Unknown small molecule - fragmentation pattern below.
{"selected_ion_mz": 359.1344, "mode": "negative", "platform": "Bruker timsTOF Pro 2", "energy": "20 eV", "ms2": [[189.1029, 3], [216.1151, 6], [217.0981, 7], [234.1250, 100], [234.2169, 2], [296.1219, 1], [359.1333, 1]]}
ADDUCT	[M-H]-
PRECURSOR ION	C15H18F3N4O3-
FORMULA	C15H19F3N4O3
GROUPS	amide, imide, aniline nitrogen, urea, benzene ring, trifluoromethyl
SMILES	CCNC(=O)c1ccc(C)c(NCC(=O)NC(=O)NCC(F)(F)F)c1
